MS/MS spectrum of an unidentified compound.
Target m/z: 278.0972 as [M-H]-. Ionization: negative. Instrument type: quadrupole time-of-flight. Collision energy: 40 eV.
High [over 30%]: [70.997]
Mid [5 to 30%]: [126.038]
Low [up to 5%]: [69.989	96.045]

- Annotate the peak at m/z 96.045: C5H6NO-
- From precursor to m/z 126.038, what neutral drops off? C7H8N2O2
- Identify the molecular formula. C13H17N3O2S
- Total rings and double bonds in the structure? 7
- Can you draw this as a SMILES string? Cc1onc(C)c1CNC(=O)c1sc(CC)nc1C
